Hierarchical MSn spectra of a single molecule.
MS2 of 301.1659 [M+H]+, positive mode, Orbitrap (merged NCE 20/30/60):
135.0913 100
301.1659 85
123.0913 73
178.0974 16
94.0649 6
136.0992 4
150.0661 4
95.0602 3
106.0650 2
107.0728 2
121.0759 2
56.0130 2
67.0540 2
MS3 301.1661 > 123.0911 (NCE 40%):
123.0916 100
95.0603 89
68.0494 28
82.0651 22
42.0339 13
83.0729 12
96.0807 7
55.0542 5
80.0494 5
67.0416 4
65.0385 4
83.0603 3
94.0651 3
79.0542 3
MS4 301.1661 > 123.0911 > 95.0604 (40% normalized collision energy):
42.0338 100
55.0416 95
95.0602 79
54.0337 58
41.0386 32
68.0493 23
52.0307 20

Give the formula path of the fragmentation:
C16H21N4O2+ -(C9H10N2O2)-> C7H11N2+ -(C2H4)-> C5H7N2+
1. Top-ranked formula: C16H20N4O2
2. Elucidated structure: Cn1nc2c(c1CNC(=O)c1noc3c1CCCC3)CCC2
